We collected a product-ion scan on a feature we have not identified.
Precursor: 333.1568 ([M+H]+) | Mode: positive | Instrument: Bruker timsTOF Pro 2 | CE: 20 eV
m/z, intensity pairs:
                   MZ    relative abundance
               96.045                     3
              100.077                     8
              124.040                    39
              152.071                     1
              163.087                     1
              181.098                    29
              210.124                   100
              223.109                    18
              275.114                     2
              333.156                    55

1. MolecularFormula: C16H20N4O4
2. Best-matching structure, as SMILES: Cc1cc(CC(=O)N2CC(C)OC(c3nc(C4CC4)no3)C2)no1
